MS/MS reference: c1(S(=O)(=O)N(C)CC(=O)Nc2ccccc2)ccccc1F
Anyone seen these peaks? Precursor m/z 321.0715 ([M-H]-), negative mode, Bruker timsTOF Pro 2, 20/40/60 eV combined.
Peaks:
- tall [> 30 %]: 86.0240 95.0297 158.9913 168.0815 209.1080 222.0803 232.0428
- medium [5–30 %]: 75.0236 92.0498 141.0011 156.9973 166.0655 182.0978 188.0180 194.0601 237.1037
- short [≤ 5 %]: 93.0342 161.0736 180.0825 186.0721
CCS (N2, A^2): 179.7
